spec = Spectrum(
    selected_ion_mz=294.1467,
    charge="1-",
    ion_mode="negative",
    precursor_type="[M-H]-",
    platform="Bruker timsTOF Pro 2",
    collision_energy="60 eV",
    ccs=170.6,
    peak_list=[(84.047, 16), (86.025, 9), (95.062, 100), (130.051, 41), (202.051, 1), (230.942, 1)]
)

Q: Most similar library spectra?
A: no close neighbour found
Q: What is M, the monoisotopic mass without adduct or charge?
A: 295.1532
Q: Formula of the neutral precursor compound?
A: C14H21N3O4
Q: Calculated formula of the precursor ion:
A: C14H20N3O4-
Q: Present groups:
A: carboxylic acid, amide, morpholine, pyrazole
Q: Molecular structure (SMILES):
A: CC(CC(=O)N1CCOC(C(=O)O)C1)n1nc(C)cc1C
